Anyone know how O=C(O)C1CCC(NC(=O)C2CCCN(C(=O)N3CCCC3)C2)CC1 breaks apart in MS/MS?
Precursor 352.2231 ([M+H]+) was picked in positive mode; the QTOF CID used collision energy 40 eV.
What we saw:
263.1401 49 C14H19N2O3+
237.1608 9 C13H21N2O2+
209.1295 100 C11H17N2O2+
181.1344 22 C10H17N2O+
155.0822 47 C7H11N2O2+
138.0920 10 C8H12NO+
137.0718 18 C7H9N2O+
128.0712 7 C6H10NO2+
127.0759 9 C7H11O2+
126.0918 81 C7H12NO+
112.0763 74 C6H10NO+
111.0923 30 C6H11N2+
109.0650 12 C7H9O+
98.0604 81 C5H8NO+
84.0811 71 C5H10N+
81.0705 29 C6H9+
